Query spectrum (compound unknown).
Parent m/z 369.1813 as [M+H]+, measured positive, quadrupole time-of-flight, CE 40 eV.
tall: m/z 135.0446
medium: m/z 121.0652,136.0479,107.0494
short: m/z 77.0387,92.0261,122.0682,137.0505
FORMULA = C21H24N2O4
SMILES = COc1ccc(CC(=O)N2CCN(C(=O)c3ccc(OC)cc3)CC2)cc1
NAME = 1-[4-(4-methoxybenzoyl)piperazin-1-yl]-2-(4-methoxyphenyl)ethan-1-one
